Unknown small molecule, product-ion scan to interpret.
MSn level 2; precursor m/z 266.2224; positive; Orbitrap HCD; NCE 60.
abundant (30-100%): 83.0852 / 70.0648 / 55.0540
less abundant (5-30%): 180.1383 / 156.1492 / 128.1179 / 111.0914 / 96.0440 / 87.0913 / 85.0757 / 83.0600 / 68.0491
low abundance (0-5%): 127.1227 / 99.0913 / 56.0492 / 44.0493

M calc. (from [M+H]+): 266.2224 - 1.0073 = 265.2151 Da
Within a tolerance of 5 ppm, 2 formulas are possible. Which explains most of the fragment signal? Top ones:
C15H27N3O -1.1 ppm, 100%
C8H24FN9 +4.7 ppm, 78%
m/z 180.1383 unexplained by C8H24FN9; explained by C15H27N3O as C11H18NO+.
On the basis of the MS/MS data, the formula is C15H27N3O (-1.1 ppm; 4 rings and double bonds).
Formulas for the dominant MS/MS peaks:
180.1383 C11H18NO+, loss of C4H10N2
128.1179 C6H14N3+, loss of C9H14O
83.0852 C6H11+, loss of C9H17N3O
70.0648 C4H8N+, loss of C11H20N2O; pyrrolinium (proline/pyrrolidine immonium)
55.0540 C4H7+, loss of C11H21N3O
Substructure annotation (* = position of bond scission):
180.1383 *C1CCN(C(=O)CC2CCCC2)C1
83.0852 *CC1CCCC1
55.0540 *CCCC*
Spectrum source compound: O=C(CC1CCCC1)N1CCC(N2CCNCC2)C1, C15H27N3O.
